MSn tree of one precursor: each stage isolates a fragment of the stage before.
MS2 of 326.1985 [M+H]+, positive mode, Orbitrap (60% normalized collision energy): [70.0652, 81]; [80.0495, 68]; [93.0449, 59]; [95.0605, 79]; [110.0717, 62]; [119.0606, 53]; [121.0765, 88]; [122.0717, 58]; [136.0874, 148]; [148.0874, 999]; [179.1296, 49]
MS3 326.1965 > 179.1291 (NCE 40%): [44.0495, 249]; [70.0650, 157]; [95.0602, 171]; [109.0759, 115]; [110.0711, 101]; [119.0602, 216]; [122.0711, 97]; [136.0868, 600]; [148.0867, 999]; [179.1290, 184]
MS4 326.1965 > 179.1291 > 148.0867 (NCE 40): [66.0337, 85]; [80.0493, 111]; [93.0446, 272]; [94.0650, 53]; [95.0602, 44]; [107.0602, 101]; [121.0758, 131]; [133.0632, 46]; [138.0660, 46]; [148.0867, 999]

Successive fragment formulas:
C18H24N5O+ -(C9H9NO)-> C9H15N4+ -(CH5N)-> C8H10N3+
FORMULA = C18H23N5O
NAME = 1-(3,5-dimethylphenyl)-3-methyl-3-[1-(6-methylpyridazin-3-yl)azetidin-3-yl]urea
SMILES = n1nc(C)ccc1N1CC(N(C)C(=O)Nc2cc(C)cc(C)c2)C1
